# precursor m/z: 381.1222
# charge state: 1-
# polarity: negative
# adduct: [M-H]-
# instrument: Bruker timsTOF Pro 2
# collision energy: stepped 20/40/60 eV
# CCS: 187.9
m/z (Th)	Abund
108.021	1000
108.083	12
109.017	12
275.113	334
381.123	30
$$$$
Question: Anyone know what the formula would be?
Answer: C14H21F3N4O3S
Question: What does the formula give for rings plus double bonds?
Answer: 5
Question: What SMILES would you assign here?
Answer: CC1(C)C(C(F)(F)F)CCN1C(=O)Nc1ccn(CCS(C)(=O)=O)n1
